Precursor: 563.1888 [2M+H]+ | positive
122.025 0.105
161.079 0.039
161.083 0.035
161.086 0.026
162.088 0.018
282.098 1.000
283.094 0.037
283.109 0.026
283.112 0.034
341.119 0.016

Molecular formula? C14H11N5O2. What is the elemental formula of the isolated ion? C28H23N10O4+. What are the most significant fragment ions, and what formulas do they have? 282.098 C14H12N5O2+; 161.083 C8H9N4+; 122.025 C6H4NO2+. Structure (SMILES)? n1nc[nH]c1-c1cccc(NC(=O)c2ccc(O)nc2)c1. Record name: 6-hydroxy-N-[3-(4H-1,2,4-triazol-3-yl)phenyl]pyridine-3-carboxamide. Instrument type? Bruker timsTOF Pro 2. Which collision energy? 20/40/60 eV combined. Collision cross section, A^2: 233.1.
